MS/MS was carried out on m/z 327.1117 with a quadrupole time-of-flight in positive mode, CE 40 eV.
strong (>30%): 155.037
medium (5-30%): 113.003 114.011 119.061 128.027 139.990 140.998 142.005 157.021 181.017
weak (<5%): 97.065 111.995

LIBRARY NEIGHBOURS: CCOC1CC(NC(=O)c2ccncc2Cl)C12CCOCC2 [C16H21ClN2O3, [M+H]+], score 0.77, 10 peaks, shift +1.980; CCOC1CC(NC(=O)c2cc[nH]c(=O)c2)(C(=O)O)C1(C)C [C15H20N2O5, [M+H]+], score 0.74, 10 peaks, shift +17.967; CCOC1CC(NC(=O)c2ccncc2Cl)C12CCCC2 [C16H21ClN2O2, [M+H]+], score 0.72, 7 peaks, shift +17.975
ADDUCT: [M+H]+
FORMULA: C15H19ClN2O4
SMILES: OC(=O)C1(NC(=O)c2ccncc2Cl)CC(OCC)C1(C)C
NAME: 1-(3-chloropyridine-4-amido)-3-ethoxy-2,2-dimethylcyclobutane-1-carboxylic acid
